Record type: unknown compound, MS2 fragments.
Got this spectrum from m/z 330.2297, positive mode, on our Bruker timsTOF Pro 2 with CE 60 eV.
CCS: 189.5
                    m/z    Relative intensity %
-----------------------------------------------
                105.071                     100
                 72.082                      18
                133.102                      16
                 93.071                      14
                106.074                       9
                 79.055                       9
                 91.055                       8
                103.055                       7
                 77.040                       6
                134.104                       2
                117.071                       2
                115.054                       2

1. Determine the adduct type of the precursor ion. [M+H]+
2. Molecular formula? C18H27N5O
3. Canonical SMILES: Cc1cccc(C(C)(C)NC(=O)Nc2cnn(CCN(C)C)c2)c1
